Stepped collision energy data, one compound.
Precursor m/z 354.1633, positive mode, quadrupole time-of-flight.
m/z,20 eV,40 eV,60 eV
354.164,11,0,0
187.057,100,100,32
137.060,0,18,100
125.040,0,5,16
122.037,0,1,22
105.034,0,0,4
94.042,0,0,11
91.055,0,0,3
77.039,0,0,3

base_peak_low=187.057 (C9H9F2O2+); base_peak_high=137.060 (C8H9O2+)
1. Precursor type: [M+H]+
2. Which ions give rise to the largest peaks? 187.057 C9H9F2O2+; 137.060 C8H9O2+
3. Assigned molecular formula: C17H21F2N3O3
4. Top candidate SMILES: COc1ccc(CNc2nnc(CC3CCCC3)o2)cc1OC(F)F
